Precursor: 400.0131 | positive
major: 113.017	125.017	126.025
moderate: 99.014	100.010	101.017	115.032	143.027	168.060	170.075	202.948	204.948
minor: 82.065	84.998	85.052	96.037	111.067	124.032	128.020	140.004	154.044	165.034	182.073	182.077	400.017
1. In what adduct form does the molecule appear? [M+H]+
2. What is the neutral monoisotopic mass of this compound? 399.0052
3. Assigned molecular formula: C15H15BrFN3O2S
4. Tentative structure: O=C(COc1ccc(Br)cc1F)N1CCN(c2nccs2)CC1
5. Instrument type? Bruker timsTOF Pro 2
6. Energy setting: 40 eV
7. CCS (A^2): 177.8
